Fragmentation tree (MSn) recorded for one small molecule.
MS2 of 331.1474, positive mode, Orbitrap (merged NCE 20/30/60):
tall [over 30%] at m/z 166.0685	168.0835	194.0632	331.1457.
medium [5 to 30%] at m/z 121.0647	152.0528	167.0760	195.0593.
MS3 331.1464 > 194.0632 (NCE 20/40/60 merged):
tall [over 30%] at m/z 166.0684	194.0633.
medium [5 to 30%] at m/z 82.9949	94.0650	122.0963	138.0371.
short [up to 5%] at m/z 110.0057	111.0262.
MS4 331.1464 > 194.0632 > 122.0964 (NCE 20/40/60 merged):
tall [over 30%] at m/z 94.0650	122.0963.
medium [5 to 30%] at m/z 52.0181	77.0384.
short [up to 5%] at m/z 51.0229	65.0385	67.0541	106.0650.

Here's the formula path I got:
C18H23N2O2S+ -(C8H11NO)-> C10H12NOS+ -(C2OS)-> C8H12N+
- Adduct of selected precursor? [M+H]+
- Proposed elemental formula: C18H22N2O2S
- Give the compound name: 7-ETHYL-N-[(3-METHOXYPHENYL)METHYL]-4H,5H,6H,7H-THIENO[2,3-B]PYRIDINE-2-CARBOXAMIDE
- Which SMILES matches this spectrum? CCN1CCCc2cc(C(=O)NCc3cccc(OC)c3)sc21
